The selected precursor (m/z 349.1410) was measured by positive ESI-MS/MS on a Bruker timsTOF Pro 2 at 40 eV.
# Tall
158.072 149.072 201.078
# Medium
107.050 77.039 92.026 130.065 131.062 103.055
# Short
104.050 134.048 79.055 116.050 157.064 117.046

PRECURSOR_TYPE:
[M+H]+
Candidate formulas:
C18H16N6O2 (+0.7 ppm), C10H20N8O4S (+2.6 ppm), C16H21N4O3P (-4.0 ppm); 82 CHNOPSFCl formulas within 10 ppm
Neutral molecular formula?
C18H16N6O2
Which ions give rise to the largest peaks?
158.072 C9H8N3+; 149.072 C8H9N2O+; 131.062 C8H7N2+; 107.050 C7H7O+; 77.039 C6H5+
Structurally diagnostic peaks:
77.039 = phenyl
Functional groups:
methoxy, benzene ring
SMILES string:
COc1cccc(-c2noc(NCc3cccc(-c4nnc[nH]4)c3)n2)c1
Identify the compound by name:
3-(3-methoxyphenyl)-N-{[3-(4H-1,2,4-triazol-3-yl)phenyl]methyl}-1,2,4-oxadiazol-5-amine
